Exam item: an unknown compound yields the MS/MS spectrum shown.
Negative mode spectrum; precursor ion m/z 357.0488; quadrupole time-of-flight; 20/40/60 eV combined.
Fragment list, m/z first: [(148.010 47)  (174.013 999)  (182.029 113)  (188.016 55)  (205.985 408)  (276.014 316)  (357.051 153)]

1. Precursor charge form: [M-H]-
2. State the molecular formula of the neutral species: C16H14N4O2S2
3. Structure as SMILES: CC(Sc1nnc2sc3ccccc3n12)C(=O)NCc1ccco1
